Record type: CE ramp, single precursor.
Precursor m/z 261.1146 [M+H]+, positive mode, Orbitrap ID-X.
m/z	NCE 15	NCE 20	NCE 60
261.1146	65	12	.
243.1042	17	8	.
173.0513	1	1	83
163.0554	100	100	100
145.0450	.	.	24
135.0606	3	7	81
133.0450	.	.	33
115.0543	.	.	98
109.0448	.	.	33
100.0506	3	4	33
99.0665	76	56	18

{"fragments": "243.1042 C13H12FN4+; 163.0554 C10H8FO+; 145.0450 C10H6F+; 135.0606 C9H8F+; 133.0450 C9H6F+; 115.0543 C9H7+; 109.0448 C7H6F+; 99.0665 C3H7N4+", "formula": "C13H13FN4O", "smiles": "O=C(NCc1ncn[nH]1)C1CC1c1ccc(F)cc1", "name": "(1R,2R)-2-(4-fluorophenyl)-N-[(4H-1,2,4-triazol-3-yl)methyl]cyclopropane-1-carboxamide"}
